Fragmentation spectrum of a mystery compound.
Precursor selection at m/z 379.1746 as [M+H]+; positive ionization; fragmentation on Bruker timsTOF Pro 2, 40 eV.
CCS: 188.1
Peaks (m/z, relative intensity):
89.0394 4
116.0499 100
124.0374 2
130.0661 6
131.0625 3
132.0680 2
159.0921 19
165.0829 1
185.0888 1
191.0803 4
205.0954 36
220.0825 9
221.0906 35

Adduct [M+H]+ -> M = 379.1746 - 1.0073 = 378.1673 Da
87 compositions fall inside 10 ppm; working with C19H21F3N4O (+1.5 ppm; RDBE 10).
Interpretation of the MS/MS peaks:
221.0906 C9H12F3N2O+, loss of C10H10N2
220.0825 C9H11F3N2O+, loss of C10H11N2
205.0954 C9H12F3N2+, loss of C10H10N2O
159.0921 C10H11N2+, loss of C9H11F3N2O
116.0499 C8H6N+, loss of C11H16F3N3O
Putative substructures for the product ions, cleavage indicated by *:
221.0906 *OCC(*)c1c(C)nn(CC(F)(F)F)c1C
220.0825 *OCC(*)c1c(C)nn(CC(F)(F)F)c1C
205.0954 *CC(*)c1c(C)nn(CC(F)(F)F)c1C
159.0921 *CCN(*)Cc1ccc(C#N)cc1
These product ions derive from N#Cc1ccc(CN2CCOCC2c2c(C)nn(CC(F)(F)F)c2C)cc1, molecular formula C19H21F3N4O.
